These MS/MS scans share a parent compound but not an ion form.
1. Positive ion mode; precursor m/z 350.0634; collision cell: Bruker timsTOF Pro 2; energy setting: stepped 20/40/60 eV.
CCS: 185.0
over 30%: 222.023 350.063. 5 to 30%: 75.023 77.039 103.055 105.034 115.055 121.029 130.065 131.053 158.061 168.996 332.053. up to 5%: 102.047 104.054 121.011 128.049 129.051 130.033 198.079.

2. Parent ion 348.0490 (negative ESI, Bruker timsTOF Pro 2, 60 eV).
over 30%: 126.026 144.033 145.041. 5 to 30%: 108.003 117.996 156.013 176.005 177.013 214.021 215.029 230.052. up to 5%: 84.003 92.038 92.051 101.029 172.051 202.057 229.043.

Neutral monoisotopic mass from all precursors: 349.0561 from 350.0634 as [M+H]+, 349.0563 from 348.0490 as [M-H]-.
FORMULA	C15H15N3O3S2
FRAGMENTS	from the [M+H]+ precursor, 332.053 C15H14N3O2S2+, 222.023 C10H8NO3S+, 168.996 C7H5O3S+, 105.034 C7H5O+, 77.039 C6H5+
SMILES	C#CCNS(=O)(=O)c1cccc(C(=O)Nc2nc(C)c(C)s2)c1
